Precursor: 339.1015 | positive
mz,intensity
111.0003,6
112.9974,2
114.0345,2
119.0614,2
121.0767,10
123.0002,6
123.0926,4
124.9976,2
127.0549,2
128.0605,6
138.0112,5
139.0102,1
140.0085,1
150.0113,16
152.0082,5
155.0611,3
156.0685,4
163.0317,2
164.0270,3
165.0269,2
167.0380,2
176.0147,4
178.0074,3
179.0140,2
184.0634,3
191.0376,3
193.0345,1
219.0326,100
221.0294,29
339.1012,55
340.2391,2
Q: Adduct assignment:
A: [M+H]+
Q: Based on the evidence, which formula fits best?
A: C18H15ClN4O
Q: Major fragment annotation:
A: 219.0326 C11H8ClN2O+; 121.0767 C7H9N2+; 111.0003 C6H4Cl+
Q: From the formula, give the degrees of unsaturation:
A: 13
Q: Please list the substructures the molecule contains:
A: amide, benzene ring, pyridine, pyrazole, aryl chloride
Q: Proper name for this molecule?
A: 1-(4-chlorophenyl)-3-methyl-4-{1H,2H,3H-pyrrolo[3,2-c]pyridine-1-carbonyl}-1H-pyrazole
Q: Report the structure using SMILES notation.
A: Cc1nn(-c2ccc(Cl)cc2)cc1C(=O)N1CCc2cnccc21
Q: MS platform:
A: Bruker timsTOF Pro 2
Q: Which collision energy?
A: 20/40/60 eV combined
Q: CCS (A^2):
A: 188.7
